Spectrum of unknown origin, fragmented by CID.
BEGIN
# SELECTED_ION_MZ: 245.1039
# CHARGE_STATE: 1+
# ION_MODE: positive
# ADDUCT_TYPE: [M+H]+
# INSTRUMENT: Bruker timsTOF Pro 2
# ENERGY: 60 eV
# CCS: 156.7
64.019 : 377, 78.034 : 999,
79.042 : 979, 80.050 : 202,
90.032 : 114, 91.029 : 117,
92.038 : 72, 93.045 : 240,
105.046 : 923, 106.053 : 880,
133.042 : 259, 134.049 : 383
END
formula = C12H12N4O2
smiles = O=C(c1cnc2onc(C)c2c1)N(C)CCC#N
